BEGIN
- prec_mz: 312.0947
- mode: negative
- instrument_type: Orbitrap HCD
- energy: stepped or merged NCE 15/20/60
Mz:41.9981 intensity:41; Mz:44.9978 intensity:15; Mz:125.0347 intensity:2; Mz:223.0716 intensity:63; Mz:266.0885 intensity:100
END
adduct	[M+HCOO]-
formula	C10H13N5O4
precursor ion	C11H14N5O6-
smiles	Cc1cn(C2CC(N=[N+]=[N-])C(CO)O2)c(=O)[nH]c1=O
name	zidovudine [azt]
